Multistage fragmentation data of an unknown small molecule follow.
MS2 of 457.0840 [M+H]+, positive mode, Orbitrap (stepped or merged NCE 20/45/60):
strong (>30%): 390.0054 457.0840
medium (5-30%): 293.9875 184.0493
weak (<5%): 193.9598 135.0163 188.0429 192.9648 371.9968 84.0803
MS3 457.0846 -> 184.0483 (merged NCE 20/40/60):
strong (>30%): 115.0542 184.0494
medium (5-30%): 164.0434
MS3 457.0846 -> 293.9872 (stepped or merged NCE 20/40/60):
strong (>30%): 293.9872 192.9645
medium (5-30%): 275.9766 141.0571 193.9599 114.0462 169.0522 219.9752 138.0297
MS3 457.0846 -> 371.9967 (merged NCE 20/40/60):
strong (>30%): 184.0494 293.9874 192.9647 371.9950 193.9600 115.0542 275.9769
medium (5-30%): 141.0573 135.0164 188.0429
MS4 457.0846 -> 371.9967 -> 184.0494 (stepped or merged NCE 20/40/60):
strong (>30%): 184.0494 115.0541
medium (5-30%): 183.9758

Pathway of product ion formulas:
C19H21BrF3N4O+ -(C9H14BrN4O)-> C10H7F3+
C19H21BrF3N4O+ -(C5H11N)-> C14H10BrF3N3O+ -(C4H3BrN3O)-> C10H7F3+
{"formula": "C19H20BrF3N4O", "smiles": "C1CCCCN1C(=O)c1cc2n(n1)C(C(F)(F)F)CC(c1ccc(Br)cc1)N2"}
